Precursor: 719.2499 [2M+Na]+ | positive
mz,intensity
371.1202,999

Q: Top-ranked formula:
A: C18H21FN2O2S
Q: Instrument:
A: Bruker timsTOF Pro 2
Q: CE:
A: 20 eV
Q: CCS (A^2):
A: 257.1
